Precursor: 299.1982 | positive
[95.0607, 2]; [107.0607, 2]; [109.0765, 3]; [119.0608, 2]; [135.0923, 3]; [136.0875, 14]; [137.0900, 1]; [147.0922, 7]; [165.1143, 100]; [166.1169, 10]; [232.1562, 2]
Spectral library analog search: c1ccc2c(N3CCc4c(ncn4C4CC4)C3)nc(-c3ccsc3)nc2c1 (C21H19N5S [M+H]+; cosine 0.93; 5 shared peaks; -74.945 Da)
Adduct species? [M+H]+
Provide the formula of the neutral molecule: C16H22N6
Which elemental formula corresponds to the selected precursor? C16H23N6+
Annotated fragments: 165.1143 C8H13N4+; 147.0922 C9H11N2+; 136.0875 C7H10N3+
SMILES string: Cc1cc(N(C)C)nc(N2CCc3c(ncn3C3CC3)C2)n1
Identified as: 2-{1-cyclopropyl-1H,4H,5H,6H,7H-imidazo[4,5-c]pyridin-5-yl}-N,N,6-trimethylpyrimidin-4-amine
Instrument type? Bruker timsTOF Pro 2
Collision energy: 40 eV
CCS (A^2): 176.3
